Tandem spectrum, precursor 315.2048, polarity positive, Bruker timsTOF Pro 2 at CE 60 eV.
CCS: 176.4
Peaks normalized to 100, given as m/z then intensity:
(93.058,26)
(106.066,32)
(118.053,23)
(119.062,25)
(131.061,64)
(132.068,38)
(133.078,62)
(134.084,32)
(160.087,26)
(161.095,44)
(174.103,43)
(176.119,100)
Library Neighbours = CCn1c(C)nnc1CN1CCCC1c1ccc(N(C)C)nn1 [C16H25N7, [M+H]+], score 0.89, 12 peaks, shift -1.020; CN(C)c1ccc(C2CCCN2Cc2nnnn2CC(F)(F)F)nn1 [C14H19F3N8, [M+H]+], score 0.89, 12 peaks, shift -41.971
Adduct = [M+H]+
Candidate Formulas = C15H22N8 (+2.5 ppm), C14H27ClN6 (-3.3 ppm), C16H30ClF3 (-4.1 ppm); 17 CHNOPSFCl formulas within 10 ppm
Formula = C15H22N8
Fragments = 176.119 C10H14N3+; 174.103 C10H12N3+; 161.095 C9H11N3+; 133.078 C8H9N2+; 131.061 C8H7N2+
Smiles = C1CC1n1nnnc1CN1CCCC1c1ccc(N(C)C)nn1
